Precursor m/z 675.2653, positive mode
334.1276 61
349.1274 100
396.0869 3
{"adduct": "[2M+Na]+", "formula": "C17H18N4O3", "fragments": "349.1274 C17H18N4NaO3+", "instrument": "Bruker timsTOF Pro 2", "collision_energy": "40 eV", "ccs": "255.2"}
